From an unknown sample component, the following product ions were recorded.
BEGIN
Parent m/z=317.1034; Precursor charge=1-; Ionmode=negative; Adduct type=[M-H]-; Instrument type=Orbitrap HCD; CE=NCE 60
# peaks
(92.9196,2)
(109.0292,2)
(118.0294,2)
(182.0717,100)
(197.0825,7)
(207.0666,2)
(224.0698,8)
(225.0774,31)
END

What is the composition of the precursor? C18H13N4O2-
Anyone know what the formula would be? C18H14N4O2
Compound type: Pyrroles / Substituted pyrroles
Which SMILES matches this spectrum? c1c(N)cccc1-c1cc2c(Oc3cccc(O)c3)ncnc2[nH]1
